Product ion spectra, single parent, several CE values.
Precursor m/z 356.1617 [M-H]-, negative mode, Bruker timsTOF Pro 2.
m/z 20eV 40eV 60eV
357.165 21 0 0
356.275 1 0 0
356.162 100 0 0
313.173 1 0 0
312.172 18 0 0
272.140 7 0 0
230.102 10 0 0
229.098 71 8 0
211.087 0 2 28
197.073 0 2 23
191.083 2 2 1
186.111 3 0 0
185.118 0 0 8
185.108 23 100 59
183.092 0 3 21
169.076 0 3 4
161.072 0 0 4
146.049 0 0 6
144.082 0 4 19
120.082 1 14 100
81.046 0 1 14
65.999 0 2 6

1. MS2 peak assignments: 312.172 C18H22N3O2-, 211.087 C13H11N2O-, 197.073 C12H9N2O-, 185.108 C12H13N2-, 183.092 C12H11N2-, 81.046 C4H5N2-
2. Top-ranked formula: C19H23N3O4
3. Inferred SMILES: Cc1ccc(C)c(-n2ncc(C(=O)N3CCOC(CC(=O)O)C3)c2C)c1
